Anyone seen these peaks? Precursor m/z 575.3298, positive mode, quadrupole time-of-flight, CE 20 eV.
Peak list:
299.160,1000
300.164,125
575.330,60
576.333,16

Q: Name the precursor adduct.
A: [2M+Na]+
Q: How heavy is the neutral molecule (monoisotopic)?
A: 276.1699
Q: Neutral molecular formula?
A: C13H20N6O
